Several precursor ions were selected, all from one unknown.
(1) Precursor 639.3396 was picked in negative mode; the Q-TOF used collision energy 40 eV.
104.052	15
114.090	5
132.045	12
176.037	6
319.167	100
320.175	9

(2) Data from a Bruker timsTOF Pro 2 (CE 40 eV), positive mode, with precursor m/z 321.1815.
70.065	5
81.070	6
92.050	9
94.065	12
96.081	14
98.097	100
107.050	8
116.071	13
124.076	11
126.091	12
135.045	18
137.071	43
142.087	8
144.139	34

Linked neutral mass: 320.1734 from 639.3396 as [2M-H]-; 320.1742 from 321.1815 as [M+H]+
{"formula": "C17H24N2O4", "fragments": "from the [M+H]+ precursor, 144.139 C8H18NO+, 137.071 C7H9N2O+, 135.045 C8H7O2+, 98.097 C6H12N+, 96.081 C6H10N+", "smiles": "CCOCC1CCCN(C(=O)NCc2ccc(C(=O)O)cc2)C1"}
